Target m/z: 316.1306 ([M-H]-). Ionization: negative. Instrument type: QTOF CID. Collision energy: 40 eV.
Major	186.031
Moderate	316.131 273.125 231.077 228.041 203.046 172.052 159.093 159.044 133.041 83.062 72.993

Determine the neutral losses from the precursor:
CHNO (isocyanic acid) to 273.125
Neutral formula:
C16H19N3O4
Compound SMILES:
CC(C)c1noc(-c2ccc(NC(=O)C3COCCO3)cc2)n1
